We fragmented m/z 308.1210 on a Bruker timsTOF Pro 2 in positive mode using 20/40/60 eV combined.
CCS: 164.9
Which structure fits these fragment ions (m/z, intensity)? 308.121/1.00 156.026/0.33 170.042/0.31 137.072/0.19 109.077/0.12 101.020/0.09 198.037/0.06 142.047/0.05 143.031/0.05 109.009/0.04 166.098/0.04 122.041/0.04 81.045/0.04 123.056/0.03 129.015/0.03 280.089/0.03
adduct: [M+H]+
formula: C15H15F2N3O2
fragments: 170.042 C8H6F2NO+, 156.026 C7H4F2NO+, 101.020 C5H3F2+
smiles: CCc1cc(C(=O)N2CCOc3c(F)ccc(F)c32)n(C)n1
